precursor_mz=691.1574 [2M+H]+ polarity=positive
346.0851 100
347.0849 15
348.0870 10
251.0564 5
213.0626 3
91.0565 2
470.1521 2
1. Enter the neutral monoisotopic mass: 345.0759
2. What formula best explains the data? C14H14F3N3O2S
3. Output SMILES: CC1(NS(=O)(=O)c2cnn(-c3cccc(C(F)(F)F)c3)c2)CC1
4. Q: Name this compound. N-(1-methylcyclopropyl)-1-[3-(trifluoromethyl)phenyl]-1H-pyrazole-4-sulfonamide
5. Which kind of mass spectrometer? Bruker timsTOF Pro 2
6. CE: 60 eV
7. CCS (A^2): 251.2
